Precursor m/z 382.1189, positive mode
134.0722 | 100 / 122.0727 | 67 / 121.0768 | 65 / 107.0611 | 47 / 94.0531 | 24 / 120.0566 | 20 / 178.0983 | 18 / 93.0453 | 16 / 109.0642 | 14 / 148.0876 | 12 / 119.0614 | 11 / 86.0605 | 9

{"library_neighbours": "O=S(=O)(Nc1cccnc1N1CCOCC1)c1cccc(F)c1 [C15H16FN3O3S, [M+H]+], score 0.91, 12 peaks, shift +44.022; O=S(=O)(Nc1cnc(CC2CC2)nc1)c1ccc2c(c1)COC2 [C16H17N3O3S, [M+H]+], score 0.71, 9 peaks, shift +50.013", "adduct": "[M+H]+", "neutral_mass": "381.1107", "candidate_formulas": "C9H25Cl2N7O3S (-0.1 ppm), C15H19N5O5S (+2.5 ppm), C12H20ClF4N3O4 (+9.9 ppm); 133 CHNOPSFCl formulas within 10 ppm", "formula": "C15H19N5O5S", "smiles": "Cn1cc(S(=O)(=O)Nc2cccnc2N2CCOCC2)c(=O)n(C)c1=O", "name": "1,3-dimethyl-N-[2-(morpholin-4-yl)pyridin-3-yl]-2,4-dioxo-1,2,3,4-tetrahydropyrimidine-5-sulfonamide", "instrument": "Bruker timsTOF Pro 2", "collision_energy": "60 eV", "ccs": "185.9"}
